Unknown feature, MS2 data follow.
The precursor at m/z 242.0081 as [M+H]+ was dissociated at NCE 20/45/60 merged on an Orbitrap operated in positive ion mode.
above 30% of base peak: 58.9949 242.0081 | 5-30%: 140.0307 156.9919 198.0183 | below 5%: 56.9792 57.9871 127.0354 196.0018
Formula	C10H5F2NO2S
Name	2-(3,4-difluorophenyl)-1,3-thiazole-5-carboxylic acid
Smiles	O=C(O)c1cnc(-c2ccc(F)c(F)c2)s1
